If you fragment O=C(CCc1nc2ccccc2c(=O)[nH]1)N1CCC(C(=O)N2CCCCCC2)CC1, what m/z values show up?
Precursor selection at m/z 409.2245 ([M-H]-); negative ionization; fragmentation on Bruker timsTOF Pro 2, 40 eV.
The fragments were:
MAJOR: 171.056 [C10H7N2O-] / 199.051 [C11H7N2O2-] | MODERATE: 216.077 [C11H10N3O2-] / 409.224 [C23H29N4O3-]
CCS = 198.3
